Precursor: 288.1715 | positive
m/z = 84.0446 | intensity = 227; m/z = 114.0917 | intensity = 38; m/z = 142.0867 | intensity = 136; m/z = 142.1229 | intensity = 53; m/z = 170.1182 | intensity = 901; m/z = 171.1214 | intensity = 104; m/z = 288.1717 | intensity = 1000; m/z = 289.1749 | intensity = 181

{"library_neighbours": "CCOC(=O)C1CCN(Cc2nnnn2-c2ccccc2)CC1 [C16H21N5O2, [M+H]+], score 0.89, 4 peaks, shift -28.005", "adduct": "[M+H]+", "neutral_mass": "287.1634", "formula": "C16H21N3O2", "fragments": "170.1182 C9H16NO2+; 142.1229 C8H16NO+; 142.0867 C7H12NO2+; 114.0917 C6H12NO+; 84.0446 C4H6NO+", "smiles": "CC1CN(C(=O)CCn2cnc3ccccc32)CC(C)O1", "instrument": "Bruker timsTOF Pro 2", "collision_energy": "stepped 20/40/60 eV", "ccs": "172.7"}
